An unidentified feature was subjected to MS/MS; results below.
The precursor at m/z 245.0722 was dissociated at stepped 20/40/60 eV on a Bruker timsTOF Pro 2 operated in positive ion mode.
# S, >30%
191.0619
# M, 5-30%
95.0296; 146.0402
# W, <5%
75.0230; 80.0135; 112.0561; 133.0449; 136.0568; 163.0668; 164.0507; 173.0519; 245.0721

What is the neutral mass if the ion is [M+H-NH3]+? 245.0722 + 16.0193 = 261.0915 Da.
The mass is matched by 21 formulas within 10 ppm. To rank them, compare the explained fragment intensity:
C13H12FN3O2 +0.5 ppm, 99%
C5H14ClF2N7O -0.6 ppm, 93%
C8H13ClFN7 +3.7 ppm, 89%
With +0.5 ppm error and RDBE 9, C13H12FN3O2 fits the fragments better than the alternatives.
Fragments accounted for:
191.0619 C10H8FN2O+, loss of C3H2O
95.0296 C6H4F+, loss of C7H6N2O2
Fragment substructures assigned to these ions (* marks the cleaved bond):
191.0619 *n1nc(-c2ccc(F)cc2)ccc1=O
95.0296 *c1ccc(F)cc1
The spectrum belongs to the C13H12FN3O2 compound NC(=O)CCn1nc(-c2ccc(F)cc2)ccc1=O.
